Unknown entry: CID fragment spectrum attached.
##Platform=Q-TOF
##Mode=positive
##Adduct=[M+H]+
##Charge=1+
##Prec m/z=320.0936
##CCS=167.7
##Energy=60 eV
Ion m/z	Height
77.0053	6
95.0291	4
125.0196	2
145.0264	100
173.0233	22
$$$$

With [M+H]+ as the ion type, we get M = 320.0936 - 1.0073 = 319.0863.
Within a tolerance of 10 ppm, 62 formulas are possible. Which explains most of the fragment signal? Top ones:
C8H21N3O6S2 -2.7 ppm, 100%
C14H16F3NO2S +2.9 ppm, 100%
C12H13N7O2S +3.7 ppm, 100%
The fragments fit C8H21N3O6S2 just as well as C14H16F3NO2S, but the true formula is C14H16F3NO2S (+2.9 ppm, RDBE 6).
Fragment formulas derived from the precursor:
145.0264 C7H4F3+, loss of C7H13NO2S
77.0053 C2H5OS+, loss of C12H12F3NO
Formula C14H16F3NO2S - structure CC1(C)CN(C(=O)c2cccc(C(F)(F)F)c2)CCS1=O.
Because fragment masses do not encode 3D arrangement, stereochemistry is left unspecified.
